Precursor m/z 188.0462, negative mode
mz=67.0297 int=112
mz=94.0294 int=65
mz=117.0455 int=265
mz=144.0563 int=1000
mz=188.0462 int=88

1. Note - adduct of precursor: [M-H]-
2. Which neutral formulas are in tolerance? C6H11ClF3N (+1.4 ppm), C9H7N3O2 (-1.9 ppm)
3. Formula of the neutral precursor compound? C9H7N3O2
4. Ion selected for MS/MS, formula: C9H6N3O2-
5. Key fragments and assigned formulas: 144.0563 C8H6N3-; 94.0294 C5H4NO-; 67.0297 C3H3N2-
6. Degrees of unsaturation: 8
7. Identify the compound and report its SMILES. O=C(O)c1ccnc(-n2cccn2)c1
8. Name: 2-(1H-Pyrazol-1-yl)isonicotinic acid
9. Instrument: Orbitrap ID-X
10. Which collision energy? 20% (normalized)
